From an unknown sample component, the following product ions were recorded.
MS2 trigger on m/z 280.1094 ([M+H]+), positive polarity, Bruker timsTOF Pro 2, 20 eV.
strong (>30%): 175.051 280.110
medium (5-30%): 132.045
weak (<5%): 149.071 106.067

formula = C13H14FN3O3
smiles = COc1cccc2c(C(=O)N3CC(F)(CO)C3)cnn12
name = (3-fluoro-1-{7-methoxypyrazolo[1,5-a]pyridine-3-carbonyl}azetidin-3-yl)methanol
